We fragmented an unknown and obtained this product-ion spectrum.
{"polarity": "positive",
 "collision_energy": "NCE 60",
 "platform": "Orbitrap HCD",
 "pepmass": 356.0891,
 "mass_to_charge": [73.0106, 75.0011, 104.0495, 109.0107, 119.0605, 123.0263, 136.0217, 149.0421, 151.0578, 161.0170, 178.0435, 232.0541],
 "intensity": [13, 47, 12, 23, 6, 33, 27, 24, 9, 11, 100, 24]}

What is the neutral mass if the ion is [M+H]+? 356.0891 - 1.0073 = 355.0818 Da.
Filtering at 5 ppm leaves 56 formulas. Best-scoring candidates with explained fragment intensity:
C12H16F3N3O4S +1.3 ppm, 93%
C18H17N3OS2 +1.5 ppm, 100%
C15H18FN3O2S2 -1.8 ppm, 100%
C10H13N9O4S +2.0 ppm, 100%
C13H12F3N7S -2.5 ppm, 93%
Coverage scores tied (C18H17N3OS2, C10H13N9O4S); formula set to C18H17N3OS2 (+1.5 ppm, RDBE 12).
Explained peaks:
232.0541 C11H10N3OS+, loss of C7H8S
178.0435 C8H8N3S+, loss of C10H10OS
161.0170 C8H5N2S+, loss of C10H13NOS
151.0578 C9H11S+, loss of C9H7N3OS
149.0421 C9H9S+, loss of C9H9N3OS
136.0217 C7H6NS+, loss of C11H12N2OS
123.0263 C7H7S+, loss of C11H11N3OS
109.0107 C6H5S+, loss of C12H13N3OS
73.0106 C3H5S+, loss of C15H13N3OS
Pieces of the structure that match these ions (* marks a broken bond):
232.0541 *CC(*)C(=O)Nc1nnc(-c2ccccc2)s1
178.0435 *Nc1nnc(-c2ccccc2)s1
161.0170 *c1nnc(-c2ccccc2)s1
151.0578 *C(CC)Sc1ccccc1
In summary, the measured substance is c1cccc(-c2nnc(NC(=O)C(CC)Sc3ccccc3)s2)c1, of composition C18H17N3OS2.
